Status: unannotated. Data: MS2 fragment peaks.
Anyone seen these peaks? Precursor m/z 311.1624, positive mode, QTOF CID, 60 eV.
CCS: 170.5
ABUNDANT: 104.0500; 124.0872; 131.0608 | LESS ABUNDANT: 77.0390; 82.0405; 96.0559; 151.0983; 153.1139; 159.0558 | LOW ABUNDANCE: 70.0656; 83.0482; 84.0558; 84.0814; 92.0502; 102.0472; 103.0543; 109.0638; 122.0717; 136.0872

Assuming [M+H]+, what neutral mass results? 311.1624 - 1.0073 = 310.1551 Da.
Formula: C16H18N6O, +2.9 ppm, RDBE 11 (one of 32 candidates at 10 ppm).
Explained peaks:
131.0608 C8H7N2+, loss of C8H12N4O
124.0872 C6H10N3+, loss of C10H9N3O
104.0500 C7H6N+, loss of C9H13N5O
82.0405 C3H4N3+, loss of C13H15N3O
77.0390 C6H5+, loss of C10H14N6O; phenyl
Proposed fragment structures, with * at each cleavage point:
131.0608 *Cc1n[nH]c2ccccc12
82.0405 *C(*)c1nnc[nH]1
What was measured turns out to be O=C(Cc1n[nH]c2ccccc12)N1CCCC(c2nnc[nH]2)C1, i.e. C16H18N6O.
